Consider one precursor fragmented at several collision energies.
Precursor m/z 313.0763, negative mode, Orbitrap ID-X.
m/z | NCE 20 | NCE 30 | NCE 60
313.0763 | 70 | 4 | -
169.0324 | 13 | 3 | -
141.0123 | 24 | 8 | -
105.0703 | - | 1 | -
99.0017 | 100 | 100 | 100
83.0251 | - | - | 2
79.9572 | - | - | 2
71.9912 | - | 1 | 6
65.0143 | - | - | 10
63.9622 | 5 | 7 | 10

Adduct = [M-H]-
Formula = C15H14N4O2S
Smiles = o1nc(-c2ccccc2)nc1CCCC(=O)Nc1nccs1
